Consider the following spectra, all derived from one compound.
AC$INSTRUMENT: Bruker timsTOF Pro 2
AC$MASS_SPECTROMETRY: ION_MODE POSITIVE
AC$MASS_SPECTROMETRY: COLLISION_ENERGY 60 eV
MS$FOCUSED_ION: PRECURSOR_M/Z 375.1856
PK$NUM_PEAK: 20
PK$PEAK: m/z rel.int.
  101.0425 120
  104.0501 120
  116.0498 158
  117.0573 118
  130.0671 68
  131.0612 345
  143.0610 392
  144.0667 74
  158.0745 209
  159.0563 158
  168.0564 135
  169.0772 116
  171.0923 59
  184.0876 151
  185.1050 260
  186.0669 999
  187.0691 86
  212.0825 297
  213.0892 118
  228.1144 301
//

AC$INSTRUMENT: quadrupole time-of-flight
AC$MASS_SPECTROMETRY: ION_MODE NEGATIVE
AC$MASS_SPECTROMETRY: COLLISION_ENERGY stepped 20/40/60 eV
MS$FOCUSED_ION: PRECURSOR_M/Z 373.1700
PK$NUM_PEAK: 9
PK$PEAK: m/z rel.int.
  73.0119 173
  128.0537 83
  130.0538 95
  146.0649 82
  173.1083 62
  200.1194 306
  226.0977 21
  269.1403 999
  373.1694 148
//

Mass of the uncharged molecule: 374.1783 from 375.1856 as [M+H]+; 374.1773 from 373.1700 as [M-H]-.
Molecular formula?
C19H26N4O2S
Product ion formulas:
from the [M+H]+ precursor, 228.1144 C13H14N3O+, 212.0825 C12H10N3O+, 186.0669 C10H8N3O+, 184.0876 C11H10N3+, 143.0610 C9H7N2+
In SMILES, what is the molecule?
c1(C(C)C)c(NC(=O)N2CCS(=O)CC(C)C2)cnn1-c1ccccc1
